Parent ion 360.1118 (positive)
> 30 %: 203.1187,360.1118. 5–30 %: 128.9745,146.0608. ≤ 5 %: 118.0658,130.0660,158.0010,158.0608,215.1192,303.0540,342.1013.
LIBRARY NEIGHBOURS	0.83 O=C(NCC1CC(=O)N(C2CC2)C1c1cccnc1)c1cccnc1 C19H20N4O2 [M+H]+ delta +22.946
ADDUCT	[M+H]+
NEUTRAL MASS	359.1037
CANDIDATE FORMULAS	C10H18N9O2PS (+1.0 ppm), C10H16F3N5O6 (-2.1 ppm), C18H18ClN3O3 (+2.4 ppm), C15H22ClN3O3S (-7.0 ppm), C13H16ClF2N7O (-7.7 ppm); 92 CHNOPSFCl formulas within 10 ppm
FORMULA	C18H18ClN3O3
PRECURSOR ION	C18H19ClN3O3+
RDBE	11
GROUPS	amide, lactam, pyridine, furan, aryl chloride
NAME	2-chloro-N-{[(2R,3S)-1-cyclopropyl-5-oxo-2-(pyridin-3-yl)pyrrolidin-3-yl]methyl}furan-3-carboxamide
SMILES	C1(CNC(=O)c2ccoc2Cl)CC(=O)N(C2CC2)C1c1cccnc1
INSTRUMENT	Bruker timsTOF Pro 2
COLLISION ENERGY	20 eV
CCS	186.2
